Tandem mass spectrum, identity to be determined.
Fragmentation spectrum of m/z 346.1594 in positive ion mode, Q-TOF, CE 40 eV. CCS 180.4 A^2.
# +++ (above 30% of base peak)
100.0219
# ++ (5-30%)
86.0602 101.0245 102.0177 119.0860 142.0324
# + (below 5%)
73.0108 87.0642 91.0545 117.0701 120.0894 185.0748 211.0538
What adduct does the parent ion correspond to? [M+H]+. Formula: C18H23N3O2S. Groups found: urea; benzene ring; morpholine; thiazole. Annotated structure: c1(CC)ccccc1CNC(=O)N1CCOCC1c1nc(C)cs1.
